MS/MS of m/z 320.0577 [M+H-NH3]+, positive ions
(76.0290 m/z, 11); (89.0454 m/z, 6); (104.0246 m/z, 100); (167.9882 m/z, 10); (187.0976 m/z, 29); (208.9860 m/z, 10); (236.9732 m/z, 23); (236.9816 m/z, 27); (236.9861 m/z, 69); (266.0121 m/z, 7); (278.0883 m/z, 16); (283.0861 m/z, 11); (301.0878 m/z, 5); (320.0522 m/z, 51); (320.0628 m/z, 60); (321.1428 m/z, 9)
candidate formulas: C11H12F4N6S (-3.1 ppm), C13H15F3N2O3S (+4.2 ppm), C11H17F4O5P (+5.9 ppm); 102 CHNOPSFCl formulas within 10 ppm
formula: C13H15F3N2O3S
fragments: 187.0976 C12H13NO+; 104.0246 C7H4O+; 76.0290 C6H4+
groups: amide, sulfone, primary amine, benzene ring, piperidine, trifluoromethyl
smiles: NC1CCCN(C(=O)c2ccc(S(=O)(=O)C(F)(F)F)cc2)C1
name: 1-(4-trifluoromethanesulfonylbenzoyl)piperidin-3-amine
instrument: Bruker timsTOF Pro 2
collision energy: stepped 20/40/60 eV
ccs: 167.4
